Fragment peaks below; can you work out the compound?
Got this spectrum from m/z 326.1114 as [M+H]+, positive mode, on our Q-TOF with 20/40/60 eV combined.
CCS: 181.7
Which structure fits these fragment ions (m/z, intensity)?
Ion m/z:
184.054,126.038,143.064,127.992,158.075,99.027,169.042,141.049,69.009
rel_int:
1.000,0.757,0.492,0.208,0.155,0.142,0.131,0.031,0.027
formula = C13H19N5OS2
smiles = CCc1cnc(CNC(=O)Nc2nnc(C(C)(C)C)s2)s1
